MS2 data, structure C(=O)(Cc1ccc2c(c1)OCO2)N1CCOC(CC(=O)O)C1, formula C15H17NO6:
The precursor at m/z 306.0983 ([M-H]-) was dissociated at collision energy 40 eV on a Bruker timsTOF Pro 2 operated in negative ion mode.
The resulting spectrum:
msms = [(77.0401, 5, "C6H5-"), (89.0395, 3, "C7H5-"), (93.0341, 4, "C6H5O-"), (100.0769, 3, "C5H10NO-"), (105.0353, 24, "C7H5O-"), (107.0509, 64, "C7H7O-"), (132.0231, 44, "C8H4O2-"), (133.0304, 60, "C8H5O2-"), (135.0456, 63, "C8H7O2-"), (144.0672, 100, "C6H10NO3-"), (161.0242, 26, "C9H5O3-")]
CCS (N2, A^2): 172.3
